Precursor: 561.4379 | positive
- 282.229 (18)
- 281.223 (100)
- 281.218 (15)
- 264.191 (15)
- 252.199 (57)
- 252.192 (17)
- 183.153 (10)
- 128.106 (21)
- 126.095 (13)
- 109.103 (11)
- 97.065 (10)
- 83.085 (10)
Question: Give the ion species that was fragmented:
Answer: [2M+H]+
Question: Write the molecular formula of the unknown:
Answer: C16H28N2O2
Question: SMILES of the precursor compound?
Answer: O=C(NCCC1CCCCC1)C1NCC12CCOCC2
Question: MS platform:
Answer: Bruker timsTOF Pro 2
Question: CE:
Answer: 60 eV
Question: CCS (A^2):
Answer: 247.5
